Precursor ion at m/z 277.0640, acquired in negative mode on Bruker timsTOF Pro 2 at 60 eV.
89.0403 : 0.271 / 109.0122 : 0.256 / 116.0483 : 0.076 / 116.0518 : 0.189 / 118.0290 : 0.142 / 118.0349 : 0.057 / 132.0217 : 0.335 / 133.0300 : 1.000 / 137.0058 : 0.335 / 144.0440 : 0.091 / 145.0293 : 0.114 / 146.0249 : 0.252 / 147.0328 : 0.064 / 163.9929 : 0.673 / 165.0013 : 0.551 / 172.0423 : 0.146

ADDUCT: [M-H]-
FORMULA: C13H14N2O3S
SMILES: CC(=O)NCCc1nc(-c2ccc(O)cc2O)cs1
